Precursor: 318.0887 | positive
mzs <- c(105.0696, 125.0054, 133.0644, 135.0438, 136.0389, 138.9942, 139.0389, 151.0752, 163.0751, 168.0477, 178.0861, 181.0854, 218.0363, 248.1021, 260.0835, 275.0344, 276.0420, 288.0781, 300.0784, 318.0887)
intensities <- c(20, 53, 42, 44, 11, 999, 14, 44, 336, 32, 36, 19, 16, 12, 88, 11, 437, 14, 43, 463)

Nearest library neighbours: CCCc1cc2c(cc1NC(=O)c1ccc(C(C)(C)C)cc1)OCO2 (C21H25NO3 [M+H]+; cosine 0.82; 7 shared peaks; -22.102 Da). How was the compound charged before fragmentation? [M+H]+. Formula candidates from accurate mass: C9H20ClN3O5S (+0.6 ppm), C17H16ClNO3 (-1.4 ppm), C10H21ClFN3OS2 (+4.9 ppm); 31 CHNOPSFCl formulas within 5 ppm. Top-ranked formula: C17H16ClNO3. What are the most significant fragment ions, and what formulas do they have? 300.0784 C17H15ClNO2+, 276.0420 C14H11ClNO3+, 260.0835 C15H15ClNO+, 163.0751 C10H11O2+, 151.0752 C9H11O2+, 138.9942 C7H4ClO+, 135.0438 C8H7O2+, 133.0644 C9H9O+. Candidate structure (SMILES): CCCc1cc2c(cc1NC(=O)c1ccccc1Cl)OCO2. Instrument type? Orbitrap ID-X. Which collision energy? 30% (normalized).
